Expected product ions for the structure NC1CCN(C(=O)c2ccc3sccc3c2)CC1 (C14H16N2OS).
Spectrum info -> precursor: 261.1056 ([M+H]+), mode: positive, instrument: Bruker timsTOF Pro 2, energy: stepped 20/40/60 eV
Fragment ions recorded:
m/e: 89.039; 133.011; 161.006; 244.080; 261.106
Intensity: 18; 62; 100; 5; 11
annotation: -; C8H5S+; C9H5OS+; C14H14NOS+; C14H17N2OS+
